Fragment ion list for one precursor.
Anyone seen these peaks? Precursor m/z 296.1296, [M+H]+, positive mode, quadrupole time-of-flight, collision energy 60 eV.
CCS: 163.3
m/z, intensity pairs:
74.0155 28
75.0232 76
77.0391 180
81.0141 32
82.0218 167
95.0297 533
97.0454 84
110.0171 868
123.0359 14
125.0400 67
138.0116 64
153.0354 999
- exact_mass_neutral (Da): 295.1220
- Assign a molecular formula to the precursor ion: C15H19FNO4+
- Product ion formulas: 153.0354 C8H6FO2+, 125.0400 C7H6FO+, 110.0171 C6H3FO+, 97.0454 C6H6F+, 95.0297 C6H4F+, 82.0218 C5H3F+, 77.0391 C6H5+, 75.0232 C6H3+
- What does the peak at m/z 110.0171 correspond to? C6H3FO+
- The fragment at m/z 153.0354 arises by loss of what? C7H13NO2
- Which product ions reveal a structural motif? 77.0391 = phenyl
- Deduce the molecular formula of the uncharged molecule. C15H18FNO4
- Calc. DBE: 7
- Identify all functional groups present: carboxylic acid, amide, methoxy, benzene ring, piperidine, aryl fluoride
- Tentative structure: COc1ccc(C(=O)N2CCCC(C)C2C(=O)O)c(F)c1
- Identified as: 1-(2-fluoro-4-methoxybenzoyl)-3-methylpiperidine-2-carboxylic acid
